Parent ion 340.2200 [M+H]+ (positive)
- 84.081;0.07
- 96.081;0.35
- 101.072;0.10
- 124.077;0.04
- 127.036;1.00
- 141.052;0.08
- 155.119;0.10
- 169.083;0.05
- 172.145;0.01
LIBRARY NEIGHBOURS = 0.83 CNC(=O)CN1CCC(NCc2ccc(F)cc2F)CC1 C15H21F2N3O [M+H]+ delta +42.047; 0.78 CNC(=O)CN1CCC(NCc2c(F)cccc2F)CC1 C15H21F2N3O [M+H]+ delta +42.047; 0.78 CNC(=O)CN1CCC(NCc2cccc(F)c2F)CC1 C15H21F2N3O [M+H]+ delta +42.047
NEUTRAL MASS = 339.2122
FORMULA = C18H27F2N3O
FRAGMENTS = 155.119 C8H15N2O+, 127.036 C7H5F2+, 101.072 C4H9N2O+, 96.081 C6H10N+, 84.081 C5H10N+
GROUPS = amide; secondary amine; tertiary amine; benzene ring; piperidine; aryl fluoride
NAME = 2-(4-{[1-(3,4-difluorophenyl)-2-methylpropyl]amino}piperidin-1-yl)-N-methylacetamide
SMILES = CNC(=O)CN1CCC(NC(c2ccc(F)c(F)c2)C(C)C)CC1
INSTRUMENT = Bruker timsTOF Pro 2
COLLISION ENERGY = 40 eV
CCS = 176.9
